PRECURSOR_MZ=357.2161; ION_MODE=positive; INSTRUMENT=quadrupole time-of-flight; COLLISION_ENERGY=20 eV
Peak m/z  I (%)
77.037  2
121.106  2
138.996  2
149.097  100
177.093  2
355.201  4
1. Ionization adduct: [M+Na]+
2. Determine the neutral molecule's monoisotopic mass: 334.2256
3. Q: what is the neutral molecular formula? C19H30N2O3
4. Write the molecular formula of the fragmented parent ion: C19H30N2NaO3+
5. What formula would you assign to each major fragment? 149.097 C10H13O+
6. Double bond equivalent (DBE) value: 6
7. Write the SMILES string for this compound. CCOc1cc(C)ccc1CNC(=O)N(C)C1CCC(CO)CC1
8. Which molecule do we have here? 3-[(2-ethoxy-4-methylphenyl)methyl]-1-[4-(hydroxymethyl)cyclohexyl]-1-methylurea
